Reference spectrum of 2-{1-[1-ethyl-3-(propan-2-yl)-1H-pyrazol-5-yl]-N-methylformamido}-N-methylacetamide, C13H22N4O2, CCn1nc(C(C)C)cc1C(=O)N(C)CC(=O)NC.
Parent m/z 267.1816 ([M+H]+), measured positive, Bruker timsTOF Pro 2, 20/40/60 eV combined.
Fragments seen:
67.0429 3
70.0641 3
94.0514 2
95.0614 5
101.0702 3
122.0498 11
135.0582 2
137.0717 100
138.0644 3
144.1037 4
165.1027 73
180.1140 3
208.1448 23
236.1358 22
237.1492 5
267.1824 5
